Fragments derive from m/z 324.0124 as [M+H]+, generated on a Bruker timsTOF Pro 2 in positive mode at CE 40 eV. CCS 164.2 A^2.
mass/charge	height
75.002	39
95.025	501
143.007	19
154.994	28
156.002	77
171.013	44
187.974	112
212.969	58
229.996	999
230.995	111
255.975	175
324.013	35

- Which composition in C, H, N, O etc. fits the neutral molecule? C12H7ClFN5OS
- What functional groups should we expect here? amide, benzene ring, pyrazole, aryl fluoride, aryl chloride
- Suggested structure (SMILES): O=C(Nc1nnc(-c2c(F)cccc2Cl)s1)c1cc[nH]n1
- Proposed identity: N-[5-(2-chloro-6-fluorophenyl)-1,3,4-thiadiazol-2-yl]-1H-pyrazole-3-carboxamide
